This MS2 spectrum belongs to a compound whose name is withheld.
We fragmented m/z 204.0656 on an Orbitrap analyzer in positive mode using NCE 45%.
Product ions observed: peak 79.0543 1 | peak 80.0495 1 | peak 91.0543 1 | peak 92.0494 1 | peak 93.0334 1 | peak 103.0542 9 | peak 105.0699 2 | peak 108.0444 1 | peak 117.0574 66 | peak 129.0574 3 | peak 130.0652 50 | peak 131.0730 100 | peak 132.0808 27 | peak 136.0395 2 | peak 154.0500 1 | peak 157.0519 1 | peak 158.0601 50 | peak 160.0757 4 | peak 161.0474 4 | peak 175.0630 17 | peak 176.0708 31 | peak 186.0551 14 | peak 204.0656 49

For [M+H]+ the neutral molecule weighs 204.0656 - 1.0073 = 203.0583.
The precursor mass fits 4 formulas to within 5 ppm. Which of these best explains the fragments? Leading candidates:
C11H9NO3 +0.4 ppm, 100%
C9H11F2NS +1.5 ppm, 54%
C6H12F3NOS -4.2 ppm, 0%
C6H10ClN5O +4.6 ppm, 3%
No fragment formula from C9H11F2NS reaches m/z 158.0601, yet C11H9NO3 explains it as C10H8NO+.
With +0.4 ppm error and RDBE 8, C11H9NO3 fits the fragments better than the alternatives.
Taking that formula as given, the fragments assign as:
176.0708 C10H10NO2+, loss of carbon monoxide (CO)
158.0601 C10H8NO+, loss of formic acid (or H2O + CO) (CH2O2)
131.0730 C9H9N+, loss of C2HO3
130.0652 C9H8N+, loss of C2H2O3
117.0574 C8H7N+, loss of C3H3O3
Formula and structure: C11H9NO3; Cc1nc(-c2ccco2)ccc1C(=O)O
